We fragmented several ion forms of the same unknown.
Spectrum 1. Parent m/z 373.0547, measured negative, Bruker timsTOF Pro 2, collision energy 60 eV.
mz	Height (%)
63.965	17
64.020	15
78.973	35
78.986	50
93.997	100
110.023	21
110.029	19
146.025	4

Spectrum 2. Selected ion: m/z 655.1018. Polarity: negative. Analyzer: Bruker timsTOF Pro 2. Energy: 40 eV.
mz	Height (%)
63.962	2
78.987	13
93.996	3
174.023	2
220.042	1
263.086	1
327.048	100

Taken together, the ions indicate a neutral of 328.0565 from 373.0547 as [M+HCOO]-, 328.0545 from 655.1018 as [2M-H]-.
Q: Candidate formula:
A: C13H16N2O4S2
Q: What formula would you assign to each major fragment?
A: from the [M+HCOO]- precursor, 110.029 C2H8NO2S-, 110.023 C5H4NO2-, 93.997 CH4NO2S-, 78.986 CH3O2S-, 78.973 HNO2S-
Q: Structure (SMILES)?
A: O=S(C)(=O)NCc1ccc(C(=O)NCc2ccc(C)s2)o1
